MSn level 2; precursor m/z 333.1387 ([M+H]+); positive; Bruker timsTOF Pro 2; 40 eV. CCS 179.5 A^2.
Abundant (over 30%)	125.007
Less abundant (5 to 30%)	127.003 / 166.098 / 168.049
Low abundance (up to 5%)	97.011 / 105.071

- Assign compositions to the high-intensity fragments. 168.049 C8H10NOS+, 166.098 C8H12N3O+, 125.007 C6H5OS+
- To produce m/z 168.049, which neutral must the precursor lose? C8H11N3O
- Which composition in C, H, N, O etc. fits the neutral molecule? C16H20N4O2S
- Sum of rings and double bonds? 9
- Which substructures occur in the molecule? amide; aniline nitrogen; morpholine; thiophene; pyrimidine
- Name: N,N-dimethyl-4-[4-(5-methylthiophene-2-carbonyl)morpholin-2-yl]pyrimidin-2-amine
- Top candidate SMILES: Cc1ccc(C(=O)N2CCOC(c3ccnc(N(C)C)n3)C2)s1
